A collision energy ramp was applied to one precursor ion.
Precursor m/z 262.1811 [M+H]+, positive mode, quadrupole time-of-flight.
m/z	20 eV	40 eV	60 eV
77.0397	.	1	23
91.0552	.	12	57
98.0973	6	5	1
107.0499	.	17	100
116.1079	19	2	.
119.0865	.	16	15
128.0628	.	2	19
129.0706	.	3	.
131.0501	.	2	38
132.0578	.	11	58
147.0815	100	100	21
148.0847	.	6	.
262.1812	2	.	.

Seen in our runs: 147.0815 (C10H11O+) tops the low-energy scan, 107.0499 (C7H7O+) tops the high-energy scan.
Which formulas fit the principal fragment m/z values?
147.0815 C10H11O+; 132.0578 C9H8O+; 131.0501 C9H7O+; 128.0628 C10H8+; 119.0865 C9H11+; 116.1079 C6H14NO+; 107.0499 C7H7O+; 91.0552 C7H7+
Neutral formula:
C16H23NO2
Annotation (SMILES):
Oc1cccc2c1CCCC2NC1CCCCC1O
